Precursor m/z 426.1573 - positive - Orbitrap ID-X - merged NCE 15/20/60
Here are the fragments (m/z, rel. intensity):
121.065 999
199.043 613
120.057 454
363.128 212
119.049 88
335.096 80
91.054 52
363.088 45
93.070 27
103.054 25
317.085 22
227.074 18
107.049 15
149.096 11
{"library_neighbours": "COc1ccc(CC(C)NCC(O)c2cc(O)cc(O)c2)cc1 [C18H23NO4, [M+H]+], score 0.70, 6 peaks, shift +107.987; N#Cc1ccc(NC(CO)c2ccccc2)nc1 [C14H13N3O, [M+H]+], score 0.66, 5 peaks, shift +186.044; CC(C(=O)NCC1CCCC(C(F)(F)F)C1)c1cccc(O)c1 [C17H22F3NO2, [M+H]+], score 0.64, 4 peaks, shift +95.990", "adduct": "[M+NH4]+", "formula": "C20H24O7S", "diagnostic_ions": "91.054 = benzyl/tropylium", "class": "Phenylpropanoids and polyketides > Phenylpropanoic acids", "groups": "carboxylic acid; benzene ring", "smiles": "CCOC(Cc1ccc(OCCc2ccc(OS(C)(=O)=O)cc2)cc1)C(=O)O", "name": "Tesaglitazar"}
